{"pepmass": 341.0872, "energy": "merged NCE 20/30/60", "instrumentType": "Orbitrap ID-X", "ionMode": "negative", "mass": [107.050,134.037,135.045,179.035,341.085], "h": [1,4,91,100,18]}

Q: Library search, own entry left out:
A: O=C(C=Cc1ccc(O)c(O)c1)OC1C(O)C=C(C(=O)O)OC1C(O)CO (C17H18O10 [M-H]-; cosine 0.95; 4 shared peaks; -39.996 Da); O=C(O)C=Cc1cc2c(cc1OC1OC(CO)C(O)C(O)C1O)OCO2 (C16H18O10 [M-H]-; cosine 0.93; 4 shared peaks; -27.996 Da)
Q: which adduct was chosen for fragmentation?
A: [M-H]-
Q: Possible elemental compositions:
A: C9H16F6N4OS (-1.2 ppm), C15H18O9 (-1.8 ppm), C12H18F3N2O4P (-3.4 ppm); 45 CHNOPSFCl formulas within 5 ppm
Q: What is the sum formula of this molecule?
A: C15H18O9
Q: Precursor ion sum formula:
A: C15H17O9-
Q: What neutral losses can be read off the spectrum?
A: C6H10O5 (an anhydrohexose) to 179.035
Q: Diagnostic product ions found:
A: 179.035 = caffeate
Q: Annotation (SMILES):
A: O=C(O)C=Cc1ccc(O)c(OC2OC(CO)C(O)C(O)C2O)c1
Q: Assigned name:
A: Caffeic acid 3-glucoside
